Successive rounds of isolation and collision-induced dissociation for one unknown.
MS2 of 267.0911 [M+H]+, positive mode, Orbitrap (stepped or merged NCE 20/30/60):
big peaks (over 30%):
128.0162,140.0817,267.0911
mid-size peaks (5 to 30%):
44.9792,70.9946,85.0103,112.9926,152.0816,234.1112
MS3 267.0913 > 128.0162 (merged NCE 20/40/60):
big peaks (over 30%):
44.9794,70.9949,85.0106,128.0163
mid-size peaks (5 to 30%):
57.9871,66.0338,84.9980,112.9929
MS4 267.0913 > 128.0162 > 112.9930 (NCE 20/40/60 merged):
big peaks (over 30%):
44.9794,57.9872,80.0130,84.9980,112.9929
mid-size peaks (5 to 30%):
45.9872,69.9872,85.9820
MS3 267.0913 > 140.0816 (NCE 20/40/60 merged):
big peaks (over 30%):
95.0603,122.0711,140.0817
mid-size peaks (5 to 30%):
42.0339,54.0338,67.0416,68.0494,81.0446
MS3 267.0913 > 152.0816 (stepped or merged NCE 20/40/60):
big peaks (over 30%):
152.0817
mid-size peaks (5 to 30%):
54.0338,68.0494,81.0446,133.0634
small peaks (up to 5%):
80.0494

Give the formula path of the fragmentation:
C11H15N4O2S+ -(C6H9N3O)-> C5H6NOS+ -(CH3)-> C4H3NOS+
C11H15N4O2S+ -(C5H5NOS)-> C6H10N3O+
C11H15N4O2S+ -(C4H5NOS)-> C7H10N3O+
1. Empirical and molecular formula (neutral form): C11H14N4O2S
2. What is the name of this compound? (2-{[(3-methoxy-1,2-thiazol-5-yl)methyl](methyl)amino}pyrimidin-4-yl)methanol
3. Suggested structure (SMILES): COc1cc(CN(C)c2nccc(CO)n2)sn1
